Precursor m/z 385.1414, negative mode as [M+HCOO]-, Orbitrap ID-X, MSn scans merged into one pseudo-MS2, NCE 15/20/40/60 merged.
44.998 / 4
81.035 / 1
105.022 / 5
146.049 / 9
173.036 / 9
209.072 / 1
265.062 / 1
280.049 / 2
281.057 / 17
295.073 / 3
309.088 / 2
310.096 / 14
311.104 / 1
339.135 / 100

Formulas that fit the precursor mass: C19H20N2O4 (+2.6 ppm), C16H24ClF3O2 (+4.4 ppm), C11H25ClN6O2S (-4.8 ppm); 30 CHNOPSFCl formulas within 5 ppm. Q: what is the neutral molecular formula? C19H20N2O4. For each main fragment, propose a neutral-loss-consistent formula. 339.135 C19H19N2O4-; 310.096 C17H14N2O4-; 295.073 C16H11N2O4-; 281.057 C15H9N2O4-; 173.036 C9H5N2O2-; 146.049 C8H6N2O-. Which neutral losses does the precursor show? CH2O2 (formic acid from the adduct) to 339.135. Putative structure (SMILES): CCOc1ccc(C(=O)Nc2ccc3c(c2)CC(=O)N3)cc1OCC.
